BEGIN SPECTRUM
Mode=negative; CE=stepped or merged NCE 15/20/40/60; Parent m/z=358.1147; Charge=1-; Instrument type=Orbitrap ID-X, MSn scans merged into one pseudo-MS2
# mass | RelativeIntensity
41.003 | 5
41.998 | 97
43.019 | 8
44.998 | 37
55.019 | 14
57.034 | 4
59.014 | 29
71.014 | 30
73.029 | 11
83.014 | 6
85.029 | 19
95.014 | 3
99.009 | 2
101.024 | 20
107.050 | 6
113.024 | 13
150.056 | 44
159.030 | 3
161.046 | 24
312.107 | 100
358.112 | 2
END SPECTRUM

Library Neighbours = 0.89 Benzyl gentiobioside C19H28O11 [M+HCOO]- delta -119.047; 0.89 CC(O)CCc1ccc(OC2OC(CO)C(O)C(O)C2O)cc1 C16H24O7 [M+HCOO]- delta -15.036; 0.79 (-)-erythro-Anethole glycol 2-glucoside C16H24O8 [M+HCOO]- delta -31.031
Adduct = [M+HCOO]-
Candidate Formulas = C14H19NO7 (+1.1 ppm), C15H18ClF2N3 (+2.4 ppm), C15H15N5O3 (-3.2 ppm); 18 CHNOPSFCl formulas within 5 ppm
Formula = C14H19NO7
Precursor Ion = C15H20NO9-
Fragments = 312.107 C14H18NO7-; 161.046 C6H9O5-; 150.056 C8H8NO2-; 101.024 C4H5O3-; 71.014 C3H3O2-; 59.014 C2H3O2-; 44.998 CHO2-; 41.998 CNO-
Smiles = NC(=O)C(OC1OC(CO)C(O)C(O)C1O)c1ccccc1
